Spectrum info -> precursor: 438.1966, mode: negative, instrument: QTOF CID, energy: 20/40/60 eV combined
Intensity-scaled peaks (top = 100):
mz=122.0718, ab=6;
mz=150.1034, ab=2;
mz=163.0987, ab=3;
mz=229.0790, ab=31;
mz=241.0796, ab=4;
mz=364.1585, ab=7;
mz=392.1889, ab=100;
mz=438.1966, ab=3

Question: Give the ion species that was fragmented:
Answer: [M+HCOO]-
Question: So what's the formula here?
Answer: C19H25F2N5O2
Question: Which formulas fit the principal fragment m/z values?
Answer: 392.1889 C19H24F2N5O2-, 241.0796 C11H11F2N2O2-, 229.0790 C10H11F2N2O2-, 122.0718 C6H8N3-
Question: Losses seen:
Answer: CH2O2 (formic acid from the adduct) to 392.1889
Question: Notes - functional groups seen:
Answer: amide, tertiary amine, benzene ring, piperidine
Question: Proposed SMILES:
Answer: CCn1cnnc1C1CCCN(CC(=O)NCc2ccc(OC(F)F)cc2)C1
